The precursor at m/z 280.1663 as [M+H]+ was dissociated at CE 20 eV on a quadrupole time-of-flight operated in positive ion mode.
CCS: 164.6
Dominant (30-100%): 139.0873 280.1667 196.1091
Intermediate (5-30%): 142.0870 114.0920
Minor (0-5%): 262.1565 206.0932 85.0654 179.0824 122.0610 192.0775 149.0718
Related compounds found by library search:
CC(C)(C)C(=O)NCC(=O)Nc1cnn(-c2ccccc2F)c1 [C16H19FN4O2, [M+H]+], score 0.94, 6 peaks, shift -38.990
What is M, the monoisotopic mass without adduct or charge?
279.1583
Candidate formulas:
C14H21N3O3 (+2.6 ppm), C9H22ClN7O (+5.7 ppm), C11H25N3O3S (-9.5 ppm); 11 CHNOPSFCl formulas within 10 ppm
Provide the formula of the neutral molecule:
C14H21N3O3
Rings/DBs:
6
Tentative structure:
COc1cc(CNC(=O)CNC(=O)C(C)(C)C)ccn1
